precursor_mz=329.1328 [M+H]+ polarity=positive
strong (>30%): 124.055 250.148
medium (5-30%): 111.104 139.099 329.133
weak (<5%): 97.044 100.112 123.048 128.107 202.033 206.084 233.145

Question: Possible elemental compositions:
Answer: C15H21FN2O3S (-0.5 ppm), C15H18F6O (-2.0 ppm), C23H17FO (-2.5 ppm); 31 CHNOPSFCl formulas within 5 ppm
Question: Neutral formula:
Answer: C15H21FN2O3S
Question: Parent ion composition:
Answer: C15H22FN2O3S+
Question: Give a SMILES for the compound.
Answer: C1CC(C)CCN1C(=O)CN(c1cccc(F)c1)S(C)(=O)=O
Question: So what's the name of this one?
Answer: N-(3-fluorophenyl)-N-[2-(4-methylpiperidin-1-yl)-2-oxoethyl]methanesulfonamide
Question: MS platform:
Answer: Orbitrap ID-X
Question: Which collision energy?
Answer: stepped or merged NCE 20/30/60
